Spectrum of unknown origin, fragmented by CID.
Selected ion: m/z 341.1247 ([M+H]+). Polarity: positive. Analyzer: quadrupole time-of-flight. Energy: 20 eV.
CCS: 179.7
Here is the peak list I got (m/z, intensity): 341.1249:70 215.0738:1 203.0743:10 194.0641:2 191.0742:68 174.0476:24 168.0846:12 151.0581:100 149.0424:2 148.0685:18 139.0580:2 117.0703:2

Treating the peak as [M+H]+ leaves a neutral of 341.1247 - 1.0073 = 340.1174 Da.
Elemental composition C15H18F2N4OS (+1.4 ppm, RDBE 8), picked from 74 formulas within 10 ppm.
Main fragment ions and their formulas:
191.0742 C6H9F2N4O+, loss of C9H10S
174.0476 C6H6F2N3O+, loss of C9H13NS
168.0846 C9H14NS+, loss of C6H5F2N3O
151.0581 C9H11S+, loss of C6H8F2N4O
148.0685 C5H8F2N3+, loss of C10H11NOS
So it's c12ccsc1CCN(C(=O)Nc1ccn(CC(F)F)n1)C2CC, which fits C15H18F2N4OS.
